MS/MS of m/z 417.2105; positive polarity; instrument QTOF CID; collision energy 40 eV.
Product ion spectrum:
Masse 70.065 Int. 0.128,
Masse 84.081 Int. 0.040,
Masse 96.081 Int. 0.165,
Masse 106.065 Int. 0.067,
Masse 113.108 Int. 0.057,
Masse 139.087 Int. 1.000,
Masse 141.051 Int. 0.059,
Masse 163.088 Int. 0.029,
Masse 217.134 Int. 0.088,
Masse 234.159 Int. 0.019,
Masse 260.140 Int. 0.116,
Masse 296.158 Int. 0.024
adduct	[M+H]+
neutral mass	416.2024
precursor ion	C22H27F2N4O2+
formula	C22H26F2N4O2
smiles	CC(NC(=O)NC1CCN(CC(=O)Nc2ccccc2)CC1)c1ccc(F)c(F)c1
